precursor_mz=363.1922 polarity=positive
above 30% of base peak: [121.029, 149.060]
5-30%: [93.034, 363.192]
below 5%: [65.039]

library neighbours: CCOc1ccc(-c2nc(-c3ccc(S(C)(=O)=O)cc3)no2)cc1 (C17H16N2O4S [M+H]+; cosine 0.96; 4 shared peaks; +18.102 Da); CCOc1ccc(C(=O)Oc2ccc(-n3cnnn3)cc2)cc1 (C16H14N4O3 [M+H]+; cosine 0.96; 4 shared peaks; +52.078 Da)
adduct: [M+H]+
neutral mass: 362.1842
formula: C19H26N2O5
fragments: 149.060 C9H9O2+, 121.029 C7H5O2+, 93.034 C6H5O+
groups: amide, benzene ring, piperidine
smiles: CCOc1ccc(C(=O)N2CCC(NC(=O)C3COCCO3)CC2)cc1
instrument: Bruker timsTOF Pro 2
collision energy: 20/40/60 eV combined
ccs: 195.5
